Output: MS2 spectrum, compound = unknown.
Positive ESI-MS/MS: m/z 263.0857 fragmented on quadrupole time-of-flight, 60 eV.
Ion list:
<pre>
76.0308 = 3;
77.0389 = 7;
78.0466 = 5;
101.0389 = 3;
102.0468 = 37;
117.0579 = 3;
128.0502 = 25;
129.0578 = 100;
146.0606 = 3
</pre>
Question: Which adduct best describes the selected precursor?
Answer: [M+H]+
Question: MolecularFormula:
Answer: C13H14N2O2S
Question: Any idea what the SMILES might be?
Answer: O=S(=O)(c1cccc2ncccc12)N1CCCC1
